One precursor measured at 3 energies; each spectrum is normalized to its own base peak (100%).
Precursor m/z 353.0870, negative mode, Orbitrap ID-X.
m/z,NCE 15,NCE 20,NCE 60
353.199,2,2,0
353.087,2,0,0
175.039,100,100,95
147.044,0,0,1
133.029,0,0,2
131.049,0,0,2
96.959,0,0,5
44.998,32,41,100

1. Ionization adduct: [M+HCOO]-
2. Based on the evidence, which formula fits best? C15H16O7
3. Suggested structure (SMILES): Cc1cc(=O)oc2cc(OC3OCC(O)C(O)C3O)ccc12
